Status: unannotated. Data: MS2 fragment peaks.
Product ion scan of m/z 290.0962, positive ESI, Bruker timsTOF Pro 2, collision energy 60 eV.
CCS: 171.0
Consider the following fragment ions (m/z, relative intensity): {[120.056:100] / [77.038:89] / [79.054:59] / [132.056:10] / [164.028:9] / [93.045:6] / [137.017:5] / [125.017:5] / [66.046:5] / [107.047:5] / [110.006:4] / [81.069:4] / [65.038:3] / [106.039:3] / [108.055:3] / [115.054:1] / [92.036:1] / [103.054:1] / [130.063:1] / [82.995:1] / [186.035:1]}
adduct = [M+H]+
neutral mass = 289.0885
formula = C14H15N3O2S
rdbe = 9
groups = ester; pyrazole; thiazole
smiles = Cn1cc(-c2nc(C(=O)OC3(C4CC4)CC3)cs2)cn1
name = [1,1'-bi(cyclopropane)]-1-yl 2-(1-methyl-1H-pyrazol-4-yl)-1,3-thiazole-4-carboxylate
